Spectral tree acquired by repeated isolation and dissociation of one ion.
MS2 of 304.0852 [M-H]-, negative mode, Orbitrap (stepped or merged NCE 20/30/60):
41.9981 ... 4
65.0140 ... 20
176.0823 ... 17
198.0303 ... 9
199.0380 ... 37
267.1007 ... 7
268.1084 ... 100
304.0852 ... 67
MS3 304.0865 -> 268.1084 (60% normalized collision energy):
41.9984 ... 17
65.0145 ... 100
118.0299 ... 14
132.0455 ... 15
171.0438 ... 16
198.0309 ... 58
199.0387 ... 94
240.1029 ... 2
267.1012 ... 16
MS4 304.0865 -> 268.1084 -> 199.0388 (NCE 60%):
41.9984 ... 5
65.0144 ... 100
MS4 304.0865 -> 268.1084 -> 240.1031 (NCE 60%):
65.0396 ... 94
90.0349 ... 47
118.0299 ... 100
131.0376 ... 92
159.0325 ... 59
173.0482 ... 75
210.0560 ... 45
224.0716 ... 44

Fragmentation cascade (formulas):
C15H15ClN3O2- -(ClH)-> C15H14N3O2- -(C5H9)-> C10H5N3O2-
C15H15ClN3O2- -(ClH)-> C15H14N3O2- -(N2)-> C15H14NO2-
- What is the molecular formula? C15H16ClN3O2
- Report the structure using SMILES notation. O=C(Nc1cc(C2CCCC2)[nH]n1)c1cc(O)ccc1Cl
